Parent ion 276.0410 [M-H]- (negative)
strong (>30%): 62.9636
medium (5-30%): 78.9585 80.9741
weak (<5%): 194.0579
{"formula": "C6H17NO7P2", "fragments": "80.9741 H2O3P-; 78.9585 O3P-; 62.9636 O2P-", "groups": "alcohol, primary amine", "smiles": "NCCCCCC(O)(P(=O)(O)O)P(=O)(O)O", "name": "Neridronic acid", "instrument": "Orbitrap ID-X", "collision_energy": "60% (normalized)"}
